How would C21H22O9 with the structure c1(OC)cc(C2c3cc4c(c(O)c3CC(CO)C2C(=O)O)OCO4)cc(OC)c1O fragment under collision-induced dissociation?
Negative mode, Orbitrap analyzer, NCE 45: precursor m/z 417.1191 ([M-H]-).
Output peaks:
<pre>
124.016 (21)
138.032 (11)
139.040 (100)
187.040 (20)
189.055 (12)
257.044 (12)
283.060 (12)
297.075 (18)
298.083 (10)
299.091 (18)
313.107 (28)
315.086 (29)
325.070 (14)
327.086 (21)
329.101 (10)
343.080 (33)
</pre>
